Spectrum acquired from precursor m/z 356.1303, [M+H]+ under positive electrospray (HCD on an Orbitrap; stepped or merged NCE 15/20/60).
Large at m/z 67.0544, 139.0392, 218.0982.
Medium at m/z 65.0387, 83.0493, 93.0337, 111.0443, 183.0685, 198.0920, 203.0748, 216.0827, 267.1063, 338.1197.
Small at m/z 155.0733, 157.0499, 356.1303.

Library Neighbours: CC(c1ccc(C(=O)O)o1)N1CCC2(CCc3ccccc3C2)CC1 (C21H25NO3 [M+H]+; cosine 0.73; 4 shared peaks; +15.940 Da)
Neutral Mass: 355.1220
Candidate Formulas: C15H21F4NO2S (+0.3 ppm), C20H18FNO4 (+2.9 ppm), C20H21NO3S (-3.4 ppm), C17H23Cl2N3O (+3.4 ppm); 40 CHNOPSFCl formulas within 5 ppm
Formula: C20H18FNO4
Class: Benzenoids > Benzene and substituted derivatives > Biphenyls and derivatives
Smiles: COc1cccc(-c2ccc(NC(=O)C3=C(C(=O)O)CCC3)c(F)c2)c1
Name: Vidofludimus
